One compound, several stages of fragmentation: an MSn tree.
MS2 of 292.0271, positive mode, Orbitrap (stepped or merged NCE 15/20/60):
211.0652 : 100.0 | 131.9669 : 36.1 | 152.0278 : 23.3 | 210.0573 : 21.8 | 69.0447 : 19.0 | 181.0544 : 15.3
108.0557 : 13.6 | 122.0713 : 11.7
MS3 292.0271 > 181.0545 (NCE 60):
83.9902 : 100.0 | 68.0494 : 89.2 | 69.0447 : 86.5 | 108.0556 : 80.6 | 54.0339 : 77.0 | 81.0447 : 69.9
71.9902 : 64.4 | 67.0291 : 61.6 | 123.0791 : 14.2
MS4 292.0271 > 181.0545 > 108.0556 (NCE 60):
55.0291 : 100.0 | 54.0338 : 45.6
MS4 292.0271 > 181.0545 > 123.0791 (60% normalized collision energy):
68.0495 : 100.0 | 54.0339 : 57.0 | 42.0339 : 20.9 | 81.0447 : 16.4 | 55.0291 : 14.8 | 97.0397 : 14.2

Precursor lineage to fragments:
C8H11ClN5O3S+ -(CH2ClNO3)-> C7H9N4S+ -(C2H3NS)-> C5H6N3+
{"adduct": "[M+H]+", "formula": "C8H10ClN5O3S", "class": "Thiazoles", "smiles": "CN1COCN(Cc2cnc(Cl)s2)C1=N[N+](=O)[O-]", "name": "Thiamethoxam"}
